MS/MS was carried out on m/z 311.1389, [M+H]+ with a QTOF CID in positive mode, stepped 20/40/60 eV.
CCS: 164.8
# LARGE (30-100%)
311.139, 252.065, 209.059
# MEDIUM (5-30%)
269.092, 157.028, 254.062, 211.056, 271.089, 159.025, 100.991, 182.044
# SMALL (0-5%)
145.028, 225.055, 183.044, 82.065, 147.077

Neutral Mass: 310.1309
Fragments: 269.092 C10H14ClN6O+, 252.065 C10H11ClN5O+, 209.059 C9H10ClN4+, 157.028 C5H6ClN4+, 145.028 C4H6ClN4+
Formula: C13H19ClN6O
Rdbe: 7
Smiles: CC(C)N1C(=O)NC2CN(c3ncnc(N)c3Cl)CCC21
